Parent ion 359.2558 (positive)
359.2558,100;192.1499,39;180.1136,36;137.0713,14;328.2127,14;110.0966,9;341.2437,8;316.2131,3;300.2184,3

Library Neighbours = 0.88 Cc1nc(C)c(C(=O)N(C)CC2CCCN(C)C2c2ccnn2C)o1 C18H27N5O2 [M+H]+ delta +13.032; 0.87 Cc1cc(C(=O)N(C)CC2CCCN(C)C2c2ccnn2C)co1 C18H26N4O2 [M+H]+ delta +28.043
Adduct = [M+H]+
Formula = C19H30N6O
Precursor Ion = C19H31N6O+
Fragments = 341.2437 C19H29N6+; 328.2127 C18H26N5O+; 316.2131 C17H26N5O+; 192.1499 C11H18N3+; 180.1136 C9H14N3O+; 137.0713 C7H9N2O+; 110.0966 C7H12N+
Smiles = CC(C)n1ccc(C(=O)N(C)CC2CCCN(C)C2c2ccnn2C)n1
Instrument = Bruker timsTOF Pro 2
Collision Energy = 20 eV
Ccs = 186.1
